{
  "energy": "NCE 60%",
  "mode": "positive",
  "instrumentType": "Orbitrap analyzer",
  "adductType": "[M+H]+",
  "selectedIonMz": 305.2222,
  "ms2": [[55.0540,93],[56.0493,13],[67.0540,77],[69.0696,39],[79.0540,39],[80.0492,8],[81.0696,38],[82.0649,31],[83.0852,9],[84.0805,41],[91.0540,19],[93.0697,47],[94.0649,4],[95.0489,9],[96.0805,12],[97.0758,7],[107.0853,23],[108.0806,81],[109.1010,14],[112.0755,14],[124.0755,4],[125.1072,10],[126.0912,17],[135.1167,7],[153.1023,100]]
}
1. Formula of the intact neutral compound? C18H28N2O2
2. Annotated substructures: amide; piperidine
3. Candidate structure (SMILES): O=C(CCC1CCCCCC1)N1CCC(c2cnco2)CC1
